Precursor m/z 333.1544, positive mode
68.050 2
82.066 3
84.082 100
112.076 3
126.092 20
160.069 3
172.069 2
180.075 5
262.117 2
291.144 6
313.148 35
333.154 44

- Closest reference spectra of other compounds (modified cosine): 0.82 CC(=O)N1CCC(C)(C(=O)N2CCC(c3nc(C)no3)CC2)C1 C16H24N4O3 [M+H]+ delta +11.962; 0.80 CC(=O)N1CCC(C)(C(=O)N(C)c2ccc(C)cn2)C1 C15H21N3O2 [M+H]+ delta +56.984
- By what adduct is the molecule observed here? [M+H]+
- State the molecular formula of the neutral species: C14H19F3N4O2
- Peak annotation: 313.148 C14H19F2N4O2+, 291.144 C12H18F3N4O+, 180.075 C6H9F3N3+, 126.092 C7H12NO+, 84.082 C5H10N+
- From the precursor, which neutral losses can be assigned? FH (hydrogen fluoride) to 313.148, C2H2O (ketene) to 291.144
- Write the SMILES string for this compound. CC1(C(=O)Nc2c(C)c(C(F)(F)F)nn2C)CCN(C(C)=O)C1
- Which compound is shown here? 1-acetyl-N-[1,4-dimethyl-3-(trifluoromethyl)-1H-pyrazol-5-yl]-3-methylpyrrolidine-3-carboxamide
- MS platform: Bruker timsTOF Pro 2
- Collision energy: 20/40/60 eV combined
